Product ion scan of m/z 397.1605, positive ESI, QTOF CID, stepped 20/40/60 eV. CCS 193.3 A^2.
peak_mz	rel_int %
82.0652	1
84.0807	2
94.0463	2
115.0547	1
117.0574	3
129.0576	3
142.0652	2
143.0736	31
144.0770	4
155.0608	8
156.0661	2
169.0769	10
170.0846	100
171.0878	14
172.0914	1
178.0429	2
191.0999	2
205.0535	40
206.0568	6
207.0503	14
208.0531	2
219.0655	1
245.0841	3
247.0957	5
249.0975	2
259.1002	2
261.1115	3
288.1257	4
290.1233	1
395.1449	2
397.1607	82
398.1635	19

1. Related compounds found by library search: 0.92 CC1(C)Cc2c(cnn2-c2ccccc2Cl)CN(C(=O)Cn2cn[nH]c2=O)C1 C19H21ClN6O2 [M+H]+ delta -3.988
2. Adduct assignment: [M+H]+
3. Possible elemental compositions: C19H23ClF2N4O (+1.0 ppm), C9H21ClF4N10O (+2.0 ppm), C12H25F4N4O4P (-4.4 ppm), C14H23F3N6O2S (-5.8 ppm); 133 CHNOPSFCl formulas within 10 ppm
4. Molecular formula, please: C19H23ClF2N4O
5. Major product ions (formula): 288.1257 C16H19ClN3+; 169.0769 C8H10FN2O+; 155.0608 C10H7N2+
6. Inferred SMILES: CC1(C)Cc2c(cnn2-c2ccccc2Cl)CN(CC(=O)NCC(F)F)C1
